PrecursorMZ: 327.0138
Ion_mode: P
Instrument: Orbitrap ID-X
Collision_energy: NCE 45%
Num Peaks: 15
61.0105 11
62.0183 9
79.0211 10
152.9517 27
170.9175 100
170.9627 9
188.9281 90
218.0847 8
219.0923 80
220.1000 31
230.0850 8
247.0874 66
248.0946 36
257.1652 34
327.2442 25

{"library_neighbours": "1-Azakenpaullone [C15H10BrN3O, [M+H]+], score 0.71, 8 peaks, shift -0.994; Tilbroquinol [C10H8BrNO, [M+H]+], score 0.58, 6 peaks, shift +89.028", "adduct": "[M+H]+", "formula": "C16H11BrN2O", "fragments": "248.0946 C16H12N2O+; 247.0874 C16H11N2O+; 230.0850 C16H10N2+; 220.1000 C15H12N2+; 219.0923 C15H11N2+; 218.0847 C15H10N2+", "name": "kenpaullone", "smiles": "O=C1Cc2c([nH]c3ccc(Br)cc23)-c2ccccc2N1"}
